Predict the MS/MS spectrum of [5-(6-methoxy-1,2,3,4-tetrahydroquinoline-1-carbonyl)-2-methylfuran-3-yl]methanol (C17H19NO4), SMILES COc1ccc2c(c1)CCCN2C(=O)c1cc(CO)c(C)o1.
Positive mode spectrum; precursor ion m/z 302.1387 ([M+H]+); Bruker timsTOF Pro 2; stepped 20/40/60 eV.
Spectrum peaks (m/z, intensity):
+++ [> 30 %]:
139.039 [C7H7O3+],162.092 [C10H12NO+],302.139 [C17H20NO4+]
++ [5–30 %]:
121.029 [C7H5O2+],130.065 [C9H8N+],131.073 [C9H9N+],147.068 [C9H9NO+],148.076 [C9H10NO+],162.055 [C9H8NO2+],190.087 [C11H12NO2+]
+ [≤ 5 %]:
93.034 [C6H5O+],284.129 [C17H18NO3+]
